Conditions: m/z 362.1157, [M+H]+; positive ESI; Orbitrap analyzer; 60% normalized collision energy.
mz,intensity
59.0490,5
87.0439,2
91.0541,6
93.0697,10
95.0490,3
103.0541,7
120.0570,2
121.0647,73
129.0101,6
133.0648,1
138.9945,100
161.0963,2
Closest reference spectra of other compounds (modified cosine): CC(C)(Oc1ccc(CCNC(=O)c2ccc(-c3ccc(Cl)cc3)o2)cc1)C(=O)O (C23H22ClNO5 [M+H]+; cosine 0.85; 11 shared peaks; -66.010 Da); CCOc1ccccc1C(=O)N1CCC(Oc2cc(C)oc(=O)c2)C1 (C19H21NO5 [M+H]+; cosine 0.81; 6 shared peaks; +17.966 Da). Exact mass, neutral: 361.1081. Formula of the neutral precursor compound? C19H20ClNO4. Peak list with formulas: 138.9945 C7H4ClO+, 121.0647 C8H9O+, 103.0541 C8H7+, 93.0697 C7H9+, 91.0541 C7H7+, 59.0490 C3H7O+. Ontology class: Benzene and substituted derivatives / Phenoxyacetic acid derivatives. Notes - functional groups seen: carboxylic acid; amide; benzene ring; aryl chloride. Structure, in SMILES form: c1cc(Cl)ccc1C(=O)NCCc1ccc(OC(C)(C)C(=O)O)cc1. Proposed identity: bezafibrate.
